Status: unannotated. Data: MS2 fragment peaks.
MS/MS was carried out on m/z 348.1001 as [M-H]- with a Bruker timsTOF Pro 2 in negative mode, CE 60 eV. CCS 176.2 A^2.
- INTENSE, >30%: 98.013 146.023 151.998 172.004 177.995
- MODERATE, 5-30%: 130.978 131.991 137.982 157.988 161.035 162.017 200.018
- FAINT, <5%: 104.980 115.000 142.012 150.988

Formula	C14H18F3N3O2S
Smiles	C(Sc1ccc(C(F)(F)F)cn1)C(=O)NC(C(N)=O)C(C)(C)C
Name	3,3-dimethyl-2-(2-{[5-(trifluoromethyl)pyridin-2-yl]sulfanyl}acetamido)butanamide
